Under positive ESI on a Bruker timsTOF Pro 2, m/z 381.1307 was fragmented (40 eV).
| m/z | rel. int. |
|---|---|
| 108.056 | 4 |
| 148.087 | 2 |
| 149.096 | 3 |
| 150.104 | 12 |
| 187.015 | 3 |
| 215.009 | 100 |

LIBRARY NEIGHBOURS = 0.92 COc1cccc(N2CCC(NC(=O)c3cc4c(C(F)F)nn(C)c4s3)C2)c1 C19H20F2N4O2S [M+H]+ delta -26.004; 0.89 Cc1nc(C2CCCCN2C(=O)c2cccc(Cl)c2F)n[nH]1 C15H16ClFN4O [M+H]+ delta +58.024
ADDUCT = [M+H]+
CANDIDATE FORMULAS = C16H18F2N6OS (+0.9 ppm), C12H21ClF4N4O3 (-1.1 ppm), C11H26Cl2N4O6 (+1.3 ppm), C15H23ClF2N4OS (-3.9 ppm), C20H20ClF3N2 (-8.6 ppm); 141 CHNOPSFCl formulas within 10 ppm
FORMULA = C16H18F2N6OS
SMILES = Cn1cc(N2CCC(NC(=O)c3cc4c(C(F)F)nn(C)c4s3)C2)cn1
